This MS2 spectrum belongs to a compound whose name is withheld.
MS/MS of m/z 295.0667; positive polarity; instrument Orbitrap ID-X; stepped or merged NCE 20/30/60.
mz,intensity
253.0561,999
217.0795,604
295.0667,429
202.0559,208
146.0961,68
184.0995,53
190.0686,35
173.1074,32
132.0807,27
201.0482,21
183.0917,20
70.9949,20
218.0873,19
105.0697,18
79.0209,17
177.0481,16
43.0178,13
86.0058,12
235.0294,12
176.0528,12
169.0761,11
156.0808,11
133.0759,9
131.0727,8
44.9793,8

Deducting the [M+H]+ adduct from the precursor gives 295.0667 - 1.0073 = 294.0594 Da.
Taking C14H15ClN2OS from the 28 candidates at 5 ppm (+0.2 ppm error, RDBE 8).
What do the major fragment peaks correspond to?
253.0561 C12H14ClN2S+, loss of ketene (C2H2O)
217.0795 C12H13N2S+, loss of C2H3ClO
202.0559 C11H10N2S+, loss of C3H6ClO
146.0961 C10H12N+, loss of C4H4ClNOS
Assign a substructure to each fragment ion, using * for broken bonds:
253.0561 *N(c1ccc(C)c(C)c1)c1nc(CCl)cs1
217.0795 *Cc1csc(N(*)c2ccc(C)c(C)c2)n1
202.0559 *c1csc(N(*)c2ccc(C)c(C)c2)n1
Output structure CC(=O)N(c1ccc(C)c(C)c1)c1nc(CCl)cs1, formula C14H15ClN2OS.
